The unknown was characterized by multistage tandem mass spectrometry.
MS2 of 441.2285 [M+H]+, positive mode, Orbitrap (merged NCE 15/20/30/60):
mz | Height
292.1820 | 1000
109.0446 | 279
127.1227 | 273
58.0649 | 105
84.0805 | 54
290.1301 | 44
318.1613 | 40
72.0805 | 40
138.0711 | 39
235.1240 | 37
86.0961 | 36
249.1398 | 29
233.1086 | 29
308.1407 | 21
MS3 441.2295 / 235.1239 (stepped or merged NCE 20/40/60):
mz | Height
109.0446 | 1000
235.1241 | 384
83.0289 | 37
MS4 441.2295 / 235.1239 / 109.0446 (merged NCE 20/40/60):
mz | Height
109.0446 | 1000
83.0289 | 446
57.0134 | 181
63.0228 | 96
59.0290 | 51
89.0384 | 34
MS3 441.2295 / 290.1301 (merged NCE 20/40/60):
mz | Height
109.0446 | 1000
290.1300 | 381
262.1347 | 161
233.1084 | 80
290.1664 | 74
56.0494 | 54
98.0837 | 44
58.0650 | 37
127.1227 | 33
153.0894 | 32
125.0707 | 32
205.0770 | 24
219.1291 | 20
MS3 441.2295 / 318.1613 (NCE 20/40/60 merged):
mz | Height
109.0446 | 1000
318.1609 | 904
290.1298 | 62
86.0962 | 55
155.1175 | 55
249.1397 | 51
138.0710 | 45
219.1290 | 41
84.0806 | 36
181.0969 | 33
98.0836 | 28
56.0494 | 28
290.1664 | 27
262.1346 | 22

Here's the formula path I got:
C24H30FN4O3+, minus C11H14N2O2 gives C13H16FN2O+, minus C6H10N2O gives C7H6F+
C24H30FN4O3+, minus C9H13NO gives C15H17FN3O2+
C24H30FN4O3+, minus C7H9NO gives C17H21FN3O2+
Write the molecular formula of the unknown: C24H29FN4O3. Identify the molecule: 4-{1-[(4-FLUOROPHENYL)METHYL]-2-OXOPYRROLIDIN-3-YL}-N-(4-METHOXYPHENYL)-1,4-DIAZEPANE-1-CARBOXAMIDE. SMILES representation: COc1ccc(NC(=O)N2CCCN(C3CCN(Cc4ccc(F)cc4)C3=O)CC2)cc1.
